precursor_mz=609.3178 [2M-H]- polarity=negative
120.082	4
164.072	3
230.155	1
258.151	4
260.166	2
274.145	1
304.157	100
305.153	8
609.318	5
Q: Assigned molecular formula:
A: C17H23NO4
Q: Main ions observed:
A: 304.157 C17H22NO4-, 258.151 C16H20NO2-, 164.072 C9H10NO2-, 120.082 C8H10N-
Q: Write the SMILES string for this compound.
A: CC(C)C1OCCC1C(=O)Nc1cccc(CCC(=O)O)c1
Q: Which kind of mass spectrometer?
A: Bruker timsTOF Pro 2
Q: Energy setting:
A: 20/40/60 eV combined
Q: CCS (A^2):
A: 237.9
